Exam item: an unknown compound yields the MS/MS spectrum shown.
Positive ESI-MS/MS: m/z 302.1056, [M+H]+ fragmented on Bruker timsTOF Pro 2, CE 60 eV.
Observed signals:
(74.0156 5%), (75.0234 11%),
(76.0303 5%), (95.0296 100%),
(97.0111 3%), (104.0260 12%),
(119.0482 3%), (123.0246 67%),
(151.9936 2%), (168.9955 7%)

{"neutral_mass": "301.0975", "precursor_ion": "C14H13FN5O2+", "fragments": "95.0296 C6H4F+; 75.0234 C6H3+", "formula": "C14H12FN5O2", "rdbe": "11", "groups": "methoxy; aniline nitrogen; benzene ring; pyrimidine; aryl fluoride", "name": "5-[5-(4-fluorophenyl)-1,2,4-oxadiazol-3-yl]-2-(methoxymethyl)pyrimidin-4-amine", "smiles": "COCc1ncc(-c2noc(-c3ccc(F)cc3)n2)c(N)n1"}
